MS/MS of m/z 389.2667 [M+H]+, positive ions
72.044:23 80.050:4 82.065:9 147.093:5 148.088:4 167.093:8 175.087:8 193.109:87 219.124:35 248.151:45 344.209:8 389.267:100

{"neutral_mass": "388.2587", "formula": "C20H32N6O2", "smiles": "CN(C)C(=O)c1ccc(N2CCN(CC(=O)N(C)C3CCCCC3)CC2)nn1", "instrument": "Bruker timsTOF Pro 2", "collision_energy": "stepped 20/40/60 eV", "ccs": "209.1"}
